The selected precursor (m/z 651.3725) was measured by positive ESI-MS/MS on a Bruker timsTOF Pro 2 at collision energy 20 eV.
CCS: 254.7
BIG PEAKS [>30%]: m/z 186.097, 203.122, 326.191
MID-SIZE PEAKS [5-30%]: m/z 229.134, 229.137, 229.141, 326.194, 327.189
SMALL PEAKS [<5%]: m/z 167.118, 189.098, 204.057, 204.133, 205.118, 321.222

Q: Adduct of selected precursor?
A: [2M+H]+
Q: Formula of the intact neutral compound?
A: C16H27N3O2S
Q: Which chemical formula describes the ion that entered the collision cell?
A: C32H55N6O4S2+
Q: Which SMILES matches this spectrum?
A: CCSC1CCCC(NC(=O)NC(C)c2c(C)noc2C)C1
